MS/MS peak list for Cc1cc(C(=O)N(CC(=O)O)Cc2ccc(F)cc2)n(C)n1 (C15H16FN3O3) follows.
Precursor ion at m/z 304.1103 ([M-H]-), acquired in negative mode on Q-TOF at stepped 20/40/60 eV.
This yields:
95.061	52
109.045	26
120.025	17
136.056	23
137.041	34
149.028	11
151.075	40
164.052	100
242.109	25
245.096	38
260.120	44
304.109	73
